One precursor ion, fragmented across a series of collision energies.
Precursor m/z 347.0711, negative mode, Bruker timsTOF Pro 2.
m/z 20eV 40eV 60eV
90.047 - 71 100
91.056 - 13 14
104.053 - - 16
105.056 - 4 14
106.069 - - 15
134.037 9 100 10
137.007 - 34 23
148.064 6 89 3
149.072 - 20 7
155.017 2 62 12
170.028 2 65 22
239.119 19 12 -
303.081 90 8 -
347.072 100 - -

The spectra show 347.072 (C16H15N2O5S-) as the strongest signal at low energy, with 90.047 (C7H6-) taking its place at high energy.
ADDUCT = [M-H]-
FRAGMENTS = 303.081 C15H15N2O3S-; 170.028 C7H8NO2S-; 155.017 C7H7O2S-; 149.072 C8H9N2O-; 148.064 C8H8N2O-; 137.007 C7H5OS-; 134.037 C8H6O2-; 91.056 C7H7-
FORMULA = C16H16N2O5S
SMILES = Cc1cc(C(=O)O)ccc1S(=O)(=O)N(C)c1ccc(C(N)=O)cc1
NAME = 4-[(4-carbamoylphenyl)(methyl)sulfamoyl]-3-methylbenzoic acid
